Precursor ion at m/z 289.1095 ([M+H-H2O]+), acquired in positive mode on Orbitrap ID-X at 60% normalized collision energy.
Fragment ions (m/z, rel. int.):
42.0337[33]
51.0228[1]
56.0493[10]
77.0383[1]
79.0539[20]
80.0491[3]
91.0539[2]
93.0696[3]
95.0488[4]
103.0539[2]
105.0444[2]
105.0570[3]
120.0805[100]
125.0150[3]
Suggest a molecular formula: C16H19ClN2O2. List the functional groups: amide; alcohol; benzene ring; aryl chloride. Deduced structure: Cn1cccc1C(O)CCNC(=O)Cc1ccccc1Cl.
